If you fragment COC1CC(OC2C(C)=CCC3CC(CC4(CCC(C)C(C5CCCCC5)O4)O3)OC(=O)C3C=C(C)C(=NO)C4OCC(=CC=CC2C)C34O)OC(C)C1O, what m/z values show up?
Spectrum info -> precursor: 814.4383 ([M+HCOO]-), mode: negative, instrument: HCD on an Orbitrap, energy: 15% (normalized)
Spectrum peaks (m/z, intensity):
**s (above 30% of base peak)** 768.4296 [C43H62NO11-]
**m (5-30%)** 570.3202 [C36H44NO5-] 750.4200 [C43H60NO10-]
**w (below 5%)** 85.0287
